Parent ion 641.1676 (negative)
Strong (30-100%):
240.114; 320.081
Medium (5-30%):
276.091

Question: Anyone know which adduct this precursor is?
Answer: [2M-H]-
Question: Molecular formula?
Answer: C15H16ClN3O3
Question: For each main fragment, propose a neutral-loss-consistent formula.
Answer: 320.081 C15H15ClN3O3-, 276.091 C14H15ClN3O-, 240.114 C14H14N3O-
Question: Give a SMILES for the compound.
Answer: CC(C)c1cc(C(=O)Nc2cc(Cl)cc(C(=O)O)c2)n(C)n1
Question: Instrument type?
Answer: Bruker timsTOF Pro 2
Question: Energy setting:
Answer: 20/40/60 eV combined
Question: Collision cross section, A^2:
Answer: 257.2
